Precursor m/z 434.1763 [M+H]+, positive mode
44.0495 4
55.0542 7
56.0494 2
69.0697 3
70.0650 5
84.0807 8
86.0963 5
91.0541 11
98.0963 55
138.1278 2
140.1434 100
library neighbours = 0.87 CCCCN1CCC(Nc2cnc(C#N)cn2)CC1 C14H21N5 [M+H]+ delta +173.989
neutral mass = 433.1688
formula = C23H29Cl2N3O
fragments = 140.1434 C9H18N+, 98.0963 C6H12N+, 91.0541 C7H7+
smiles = CCCCN1CCC(N(Cc2ccccc2)C(=O)Nc2ccc(Cl)c(Cl)c2)CC1
name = NAcM-OPT
instrument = Orbitrap ID-X
collision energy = 60% (normalized)
